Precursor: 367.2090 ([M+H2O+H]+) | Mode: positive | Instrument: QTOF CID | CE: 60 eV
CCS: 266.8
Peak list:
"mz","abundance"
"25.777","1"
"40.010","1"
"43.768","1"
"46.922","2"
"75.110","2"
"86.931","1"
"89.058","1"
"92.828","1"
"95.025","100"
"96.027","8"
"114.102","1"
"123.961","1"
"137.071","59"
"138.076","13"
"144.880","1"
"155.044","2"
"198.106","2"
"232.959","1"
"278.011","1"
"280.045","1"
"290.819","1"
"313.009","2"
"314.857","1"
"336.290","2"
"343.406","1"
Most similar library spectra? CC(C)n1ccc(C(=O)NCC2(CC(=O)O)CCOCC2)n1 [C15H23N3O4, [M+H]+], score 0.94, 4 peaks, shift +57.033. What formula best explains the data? C16H24N6O3. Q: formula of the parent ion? C16H27N6O4+. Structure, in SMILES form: CCn1c(C2CC(OC)CN2C(=O)c2cn(C(C)C)cn2)n[nH]c1=O.
